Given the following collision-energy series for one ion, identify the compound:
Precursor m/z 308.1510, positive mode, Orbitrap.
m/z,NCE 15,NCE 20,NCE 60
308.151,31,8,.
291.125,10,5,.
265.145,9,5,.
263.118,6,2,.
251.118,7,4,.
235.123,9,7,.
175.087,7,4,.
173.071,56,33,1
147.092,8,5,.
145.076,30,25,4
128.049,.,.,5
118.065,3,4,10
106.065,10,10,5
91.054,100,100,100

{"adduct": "[M+H]+", "fragments": "118.065 C8H8N+, 91.054 C7H7+", "formula": "C17H17N5O", "smiles": "Nc1c(C(=O)NCc2ccccc2)nnn1Cc1ccccc1"}
